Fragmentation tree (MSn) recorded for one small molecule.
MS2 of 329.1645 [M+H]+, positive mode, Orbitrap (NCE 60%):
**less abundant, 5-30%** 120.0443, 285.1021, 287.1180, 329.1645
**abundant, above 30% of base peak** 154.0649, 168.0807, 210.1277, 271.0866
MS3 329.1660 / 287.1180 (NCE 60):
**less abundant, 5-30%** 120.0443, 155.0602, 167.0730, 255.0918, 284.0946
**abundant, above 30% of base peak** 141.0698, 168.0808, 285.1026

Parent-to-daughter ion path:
C22H21N2O+, minus C3H6 gives C19H15N2O+
1. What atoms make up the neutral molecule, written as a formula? C22H20N2O
2. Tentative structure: CC(C)Cc1nc2ccccc2c(=O)n1-c1cccc2ccccc12
